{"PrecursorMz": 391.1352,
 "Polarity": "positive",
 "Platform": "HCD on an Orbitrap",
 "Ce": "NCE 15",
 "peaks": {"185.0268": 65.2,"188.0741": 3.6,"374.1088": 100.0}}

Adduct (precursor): [M+NH4]+
Formula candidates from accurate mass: C13H19ClF3N3O4 (-0.7 ppm), C16H23NO5S2 (-1.0 ppm), C15H18F2N3O4P (+2.9 ppm); 59 CHNOPSFCl formulas within 5 ppm
Determine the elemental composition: C16H23NO5S2
Assigned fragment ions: 374.1088 C16H24NO5S2+; 188.0741 C8H14NO2S+; 185.0268 C8H9O3S+
Can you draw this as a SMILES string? C12(CCCN(S(=O)(=O)c3ccc(OC)cc3C)C1)CCS(=O)(=O)C2
